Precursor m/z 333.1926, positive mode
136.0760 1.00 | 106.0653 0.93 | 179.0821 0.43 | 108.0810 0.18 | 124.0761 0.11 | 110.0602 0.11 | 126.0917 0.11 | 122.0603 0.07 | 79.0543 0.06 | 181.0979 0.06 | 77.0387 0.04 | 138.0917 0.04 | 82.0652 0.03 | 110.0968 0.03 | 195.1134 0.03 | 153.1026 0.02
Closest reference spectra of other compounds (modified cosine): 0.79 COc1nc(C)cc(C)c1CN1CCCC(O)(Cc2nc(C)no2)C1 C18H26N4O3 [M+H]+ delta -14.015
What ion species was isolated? [M+H]+
Monoisotopic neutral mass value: 332.1848
Molecular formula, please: C17H24N4O3
Can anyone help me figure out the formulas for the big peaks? 179.0821 C9H11N2O2+; 136.0760 C8H10NO+; 126.0917 C7H12NO+; 124.0761 C7H10NO+; 122.0603 C7H8NO+; 110.0602 C6H8NO+; 108.0810 C7H10N+; 106.0653 C7H8N+
Total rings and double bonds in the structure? 8
Any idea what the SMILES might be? O(C)c1nc(C)ccc1CNC(=O)NCc1c(CC)noc1CC
Which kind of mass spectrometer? Bruker timsTOF Pro 2
CE: 40 eV
CCS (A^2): 171.3
